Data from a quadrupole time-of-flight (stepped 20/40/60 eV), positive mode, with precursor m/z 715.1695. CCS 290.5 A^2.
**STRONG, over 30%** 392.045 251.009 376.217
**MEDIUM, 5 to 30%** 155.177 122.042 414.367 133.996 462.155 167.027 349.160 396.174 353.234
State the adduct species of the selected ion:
[2M+Na]+
Anyone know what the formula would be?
C16H15FN4O2S
What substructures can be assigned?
sulfonamide; benzene ring; pyridine; pyrazole; aryl fluoride
Please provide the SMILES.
O=S(=O)(Cc1ccccc1F)NCc1ccc(-n2cccn2)nc1
